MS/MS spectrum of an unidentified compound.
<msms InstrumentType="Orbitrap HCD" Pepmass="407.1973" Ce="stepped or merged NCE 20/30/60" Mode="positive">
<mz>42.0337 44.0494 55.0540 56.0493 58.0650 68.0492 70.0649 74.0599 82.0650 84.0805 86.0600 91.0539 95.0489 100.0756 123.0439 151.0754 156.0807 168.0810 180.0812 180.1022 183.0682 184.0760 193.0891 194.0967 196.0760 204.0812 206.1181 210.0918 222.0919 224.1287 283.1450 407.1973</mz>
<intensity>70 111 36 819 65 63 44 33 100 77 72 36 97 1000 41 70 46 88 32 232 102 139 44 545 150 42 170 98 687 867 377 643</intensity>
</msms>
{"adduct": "[M+H]+", "formula": "C24H26N2O4", "smiles": "COc1ccccc1OCCNCC(O)COc1cccc2[nH]c3ccccc3c12", "name": "carvedilol"}
